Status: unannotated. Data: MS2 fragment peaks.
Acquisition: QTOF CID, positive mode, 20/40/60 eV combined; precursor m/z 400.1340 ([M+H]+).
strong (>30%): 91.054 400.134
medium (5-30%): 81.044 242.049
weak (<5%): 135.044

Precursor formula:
C20H22N3O4S+
Give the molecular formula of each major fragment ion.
242.049 C10H12NO4S+; 91.054 C7H7+; 81.044 C4H5N2+
What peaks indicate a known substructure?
91.054 = benzyl/tropylium
What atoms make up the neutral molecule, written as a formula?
C20H21N3O4S
Predicted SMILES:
COC(=O)c1cccc(S(=O)(=O)N(C)Cc2cnn(Cc3ccccc3)c2)c1
